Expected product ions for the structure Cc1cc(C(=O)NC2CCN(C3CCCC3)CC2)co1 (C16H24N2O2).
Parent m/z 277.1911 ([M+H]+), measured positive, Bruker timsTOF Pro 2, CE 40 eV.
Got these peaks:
>30%: m/z 84.0816	109.0293	152.1446
5-30%: m/z 150.1286	192.1026	277.1917
<5%: m/z 81.0337	82.0661	83.0498	98.0974	126.0558	164.0721
